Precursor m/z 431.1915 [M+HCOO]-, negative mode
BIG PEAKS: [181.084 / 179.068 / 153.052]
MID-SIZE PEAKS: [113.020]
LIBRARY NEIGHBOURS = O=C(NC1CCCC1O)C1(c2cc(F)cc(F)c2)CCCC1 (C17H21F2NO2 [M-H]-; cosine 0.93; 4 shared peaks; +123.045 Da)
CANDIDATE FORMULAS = C16H36ClN2O2PS (+2.4 ppm), C21H24F2N4O (+3.8 ppm), C24H23FN4 (+6.8 ppm), C14H30N2O10 (+8.4 ppm); 76 CHNOPSFCl formulas within 10 ppm
FORMULA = C21H24F2N4O
SMILES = c1(N2CCCC2CNC(=O)C2(c3cc(F)cc(F)c3)CCCC2)cccnn1
INSTRUMENT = Bruker timsTOF Pro 2
COLLISION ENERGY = 60 eV
CCS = 200.8
